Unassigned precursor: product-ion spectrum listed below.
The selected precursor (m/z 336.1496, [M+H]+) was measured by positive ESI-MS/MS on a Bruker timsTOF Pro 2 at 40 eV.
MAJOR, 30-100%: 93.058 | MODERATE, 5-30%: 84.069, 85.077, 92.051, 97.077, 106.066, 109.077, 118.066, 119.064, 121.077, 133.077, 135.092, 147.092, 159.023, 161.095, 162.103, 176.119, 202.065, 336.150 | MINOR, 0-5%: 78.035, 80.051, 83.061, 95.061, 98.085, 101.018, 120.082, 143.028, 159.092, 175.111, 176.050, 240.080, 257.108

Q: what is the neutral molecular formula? C15H21N5O2S
Predicted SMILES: C1CN(Cc2ccccn2)CCN1S(=O)(=O)c1cn(C)c(C)n1
